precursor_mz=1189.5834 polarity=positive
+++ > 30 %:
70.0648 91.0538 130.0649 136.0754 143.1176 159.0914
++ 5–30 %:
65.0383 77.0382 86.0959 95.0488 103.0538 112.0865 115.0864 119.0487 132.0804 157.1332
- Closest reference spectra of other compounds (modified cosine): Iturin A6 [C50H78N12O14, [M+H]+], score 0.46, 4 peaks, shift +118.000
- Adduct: [M+Na]+
- What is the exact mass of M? 1166.5985
- Molecular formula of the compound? C56H78N16O12
- Peaks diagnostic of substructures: 159.0914 = tryptophan immonium; 136.0754 = tyrosine immonium; 130.0649 = indolylmethyl (quinolinium); 91.0538 = benzyl/tropylium
- Which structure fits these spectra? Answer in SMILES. CCNC(=O)C1CCCN1C(=O)C(CCCN=C(N)N)NC(=O)C(CC(C)C)NC(=O)C(C)NC(=O)C(Cc1ccc(O)cc1)NC(=O)C(CO)NC(=O)C(Cc1c[nH]c2ccccc12)NC(=O)C(Cc1cnc[nH]1)NC(=O)C1CCC(=O)N1
- Name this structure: Alarelin
- Which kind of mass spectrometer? Orbitrap ID-X, MSn scans merged into one pseudo-MS2
- Collision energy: NCE 20/40/45/60 merged
